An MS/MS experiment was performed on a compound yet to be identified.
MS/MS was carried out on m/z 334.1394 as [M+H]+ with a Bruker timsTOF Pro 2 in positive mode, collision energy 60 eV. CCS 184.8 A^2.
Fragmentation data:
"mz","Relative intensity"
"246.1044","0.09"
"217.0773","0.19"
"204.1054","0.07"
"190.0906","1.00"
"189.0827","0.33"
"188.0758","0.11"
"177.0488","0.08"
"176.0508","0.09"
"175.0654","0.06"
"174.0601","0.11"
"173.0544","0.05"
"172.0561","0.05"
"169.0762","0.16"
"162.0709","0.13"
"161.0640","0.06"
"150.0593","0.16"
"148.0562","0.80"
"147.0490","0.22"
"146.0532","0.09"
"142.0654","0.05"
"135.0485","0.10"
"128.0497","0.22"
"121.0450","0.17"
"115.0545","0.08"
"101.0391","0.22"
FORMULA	C17H20FN3OS
GROUPS	amide; thioether; benzene ring; pyrazole; aryl fluoride
SMILES	Cc1cc(C)n(-c2ccc(C(=O)N3CCCSCC3)cc2F)n1
